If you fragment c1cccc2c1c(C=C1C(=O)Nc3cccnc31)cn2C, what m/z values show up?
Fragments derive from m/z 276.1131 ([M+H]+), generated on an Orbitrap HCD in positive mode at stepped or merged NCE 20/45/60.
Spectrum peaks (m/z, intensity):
**high, above 30% of base peak** 130.0650 147.0552 276.1135
**mid, 5-30%** 119.0603 143.0730 233.0957 260.0826
**low, below 5%** 104.0494 117.0572 131.0603 217.0766 232.0879 261.0902
